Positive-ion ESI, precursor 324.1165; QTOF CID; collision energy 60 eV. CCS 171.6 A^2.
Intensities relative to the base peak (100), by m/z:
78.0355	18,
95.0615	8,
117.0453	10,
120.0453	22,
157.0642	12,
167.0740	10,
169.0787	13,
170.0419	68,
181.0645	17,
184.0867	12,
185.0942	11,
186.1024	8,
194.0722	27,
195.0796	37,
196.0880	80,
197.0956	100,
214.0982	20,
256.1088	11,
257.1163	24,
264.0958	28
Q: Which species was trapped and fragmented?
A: [M+H]+
Q: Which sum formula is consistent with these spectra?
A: C15H15F2N3O3
Q: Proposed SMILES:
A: COC(=O)C1CCn2c(nnc2-c2cccc(OC(F)F)c2)C1
